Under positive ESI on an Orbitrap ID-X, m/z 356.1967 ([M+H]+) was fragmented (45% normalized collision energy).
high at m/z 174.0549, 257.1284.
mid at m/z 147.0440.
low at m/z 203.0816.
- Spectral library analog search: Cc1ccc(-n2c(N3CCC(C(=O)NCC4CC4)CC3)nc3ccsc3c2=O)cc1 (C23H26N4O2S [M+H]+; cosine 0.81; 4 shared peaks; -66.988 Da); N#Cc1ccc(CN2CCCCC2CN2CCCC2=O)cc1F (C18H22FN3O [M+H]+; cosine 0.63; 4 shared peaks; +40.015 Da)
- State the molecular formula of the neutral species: C20H25N3O3
- Structure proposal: O=C1c2ccccc2C(=O)N1CCN1CCCC(N2CCCCC2=O)C1
